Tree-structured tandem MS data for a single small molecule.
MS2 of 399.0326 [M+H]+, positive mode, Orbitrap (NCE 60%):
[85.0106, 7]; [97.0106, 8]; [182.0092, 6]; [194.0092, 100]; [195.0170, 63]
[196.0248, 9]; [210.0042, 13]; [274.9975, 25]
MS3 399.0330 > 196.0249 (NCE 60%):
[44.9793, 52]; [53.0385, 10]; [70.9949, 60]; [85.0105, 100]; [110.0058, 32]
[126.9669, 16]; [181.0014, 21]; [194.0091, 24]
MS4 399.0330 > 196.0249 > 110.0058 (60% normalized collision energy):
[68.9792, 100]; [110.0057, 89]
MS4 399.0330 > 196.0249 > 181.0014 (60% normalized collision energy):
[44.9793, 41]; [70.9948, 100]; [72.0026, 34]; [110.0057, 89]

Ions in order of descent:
C16H19N2O2S4+ -(C7H9NO2S2)-> C9H10NS2+ -(C4H6S)-> C5H4NS+
C16H19N2O2S4+ -(C7H9NO2S2)-> C9H10NS2+ -(CH3)-> C8H7NS2+
FORMULA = C16H18N2O2S4
SMILES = CCc1csc(-c2ccc(S(=O)(=O)NC(CC)c3cccs3)s2)n1
NAME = 5-(4-ETHYL-1,3-THIAZOL-2-YL)-N-[1-(THIOPHEN-2-YL)PROPYL]THIOPHENE-2-SULFONAMIDE
